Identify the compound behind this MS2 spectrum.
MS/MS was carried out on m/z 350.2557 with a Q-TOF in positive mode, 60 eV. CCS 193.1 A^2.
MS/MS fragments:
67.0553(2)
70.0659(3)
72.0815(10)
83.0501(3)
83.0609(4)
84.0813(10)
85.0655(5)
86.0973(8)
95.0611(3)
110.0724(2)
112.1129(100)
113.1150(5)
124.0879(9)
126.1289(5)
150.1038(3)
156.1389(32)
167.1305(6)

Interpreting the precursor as [M+H]+ gives M = 350.2557 - 1.0073, i.e. 349.2484 Da.
Candidates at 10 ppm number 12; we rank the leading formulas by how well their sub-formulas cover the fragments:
C15H32FN5O3 -1.4 ppm, 98%
C18H31N5O2 +1.9 ppm, 98%
C16H36N3O3P -2.9 ppm, 96%
C18H36FNO2S +9.6 ppm, 93%
Result: C18H31N5O2 (+1.9 ppm, RDBE 6). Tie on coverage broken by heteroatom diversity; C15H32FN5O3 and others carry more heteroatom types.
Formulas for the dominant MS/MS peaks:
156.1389 C9H18NO+, loss of C9H14N4O
124.0879 C6H10N3+, loss of C12H22N2O2
112.1129 C7H14N+, loss of C11H18N4O2
84.0813 C5H10N+, loss of C13H22N4O2
72.0815 C4H10N+, loss of C14H22N4O2; valine immonium
Substructures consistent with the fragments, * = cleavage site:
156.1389 *C(NC1CCOCC1)C(C)C
72.0815 *NC(*)C(C)C
Here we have 3-methyl-1-[4-(1-methyl-1H-pyrazol-4-yl)piperazin-1-yl]-2-[(oxan-4-yl)amino]butan-1-one, C18H31N5O2, whose SMILES is CC(C)C(NC1CCOCC1)C(=O)N1CCN(c2cnn(C)c2)CC1.
